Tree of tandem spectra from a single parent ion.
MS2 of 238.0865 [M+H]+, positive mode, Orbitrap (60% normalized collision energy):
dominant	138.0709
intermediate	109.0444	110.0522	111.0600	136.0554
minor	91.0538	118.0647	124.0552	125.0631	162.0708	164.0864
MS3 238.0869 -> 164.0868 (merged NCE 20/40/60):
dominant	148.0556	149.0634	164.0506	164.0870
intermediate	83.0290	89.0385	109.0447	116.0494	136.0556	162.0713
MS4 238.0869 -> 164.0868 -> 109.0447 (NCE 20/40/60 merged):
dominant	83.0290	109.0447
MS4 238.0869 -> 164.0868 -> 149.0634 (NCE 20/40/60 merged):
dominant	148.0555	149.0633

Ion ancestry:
C12H13FNO3+ -(C2H2O3)-> C10H11FN+ -(C3H5N)-> C7H6F+
C12H13FNO3+ -(C2H2O3)-> C10H11FN+ -(CH3)-> C9H8FN+
- What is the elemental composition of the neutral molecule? C12H12FNO3
- Inferred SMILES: Cc1cc(N2CC(C(=O)O)CC2=O)ccc1F
